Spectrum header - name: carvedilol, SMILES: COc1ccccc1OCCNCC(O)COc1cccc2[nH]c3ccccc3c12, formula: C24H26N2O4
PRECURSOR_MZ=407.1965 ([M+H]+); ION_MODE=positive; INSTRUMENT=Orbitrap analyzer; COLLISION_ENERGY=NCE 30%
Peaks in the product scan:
44.0495 5
56.0495 9
58.0651 4
86.0600 6
100.0757 100
151.0756 5
180.1023 24
184.0762 7
194.0969 6
196.0761 14
206.1182 17
210.0919 8
222.0921 62
224.1288 81
283.1453 30
407.1982 12
